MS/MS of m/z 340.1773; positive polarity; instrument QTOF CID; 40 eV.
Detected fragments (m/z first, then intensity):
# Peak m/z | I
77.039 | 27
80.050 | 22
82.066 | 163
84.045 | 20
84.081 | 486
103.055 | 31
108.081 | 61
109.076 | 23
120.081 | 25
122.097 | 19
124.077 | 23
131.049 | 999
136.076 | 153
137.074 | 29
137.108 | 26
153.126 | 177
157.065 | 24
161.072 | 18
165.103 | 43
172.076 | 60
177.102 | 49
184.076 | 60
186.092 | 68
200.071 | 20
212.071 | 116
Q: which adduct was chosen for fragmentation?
[M+H]+
Monoisotopic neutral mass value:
339.1695
What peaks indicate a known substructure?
84.081 = tetrahydropyridinium (piperidine type); 77.039 = phenyl
Elemental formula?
C18H21N5O2
Groups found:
amide, secondary amine, benzene ring, piperidine, furan
Annotation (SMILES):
Cc1c(C(=O)NCc2cc3ccccc3o2)nnn1C1CCNCC1
